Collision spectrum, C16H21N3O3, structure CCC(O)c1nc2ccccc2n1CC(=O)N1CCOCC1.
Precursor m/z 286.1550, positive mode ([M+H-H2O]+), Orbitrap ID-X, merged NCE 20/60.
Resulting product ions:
  (56.0493,0.05)
  (58.0649,0.05)
  (70.0648,0.06)
  (72.0804,0.03)
  (86.0597,0.10)
  (100.0754,0.46)
  (156.0681,0.02)
  (157.0759,0.10)
  (171.0916,0.08)
  (199.0868,0.02)
  (286.1552,1.00)
